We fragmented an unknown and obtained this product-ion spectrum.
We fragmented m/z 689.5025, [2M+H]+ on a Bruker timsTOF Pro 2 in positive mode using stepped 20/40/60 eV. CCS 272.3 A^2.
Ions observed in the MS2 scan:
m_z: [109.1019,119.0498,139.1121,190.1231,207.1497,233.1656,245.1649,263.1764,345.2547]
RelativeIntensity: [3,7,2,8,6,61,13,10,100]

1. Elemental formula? C21H32N2O2
2. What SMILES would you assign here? CCC(C)NC(=O)c1cccc(CNC2CCOC3(CCCC3)C2)c1
3. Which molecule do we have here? N-(butan-2-yl)-3-[({6-oxaspiro[4.5]decan-9-yl}amino)methyl]benzamide
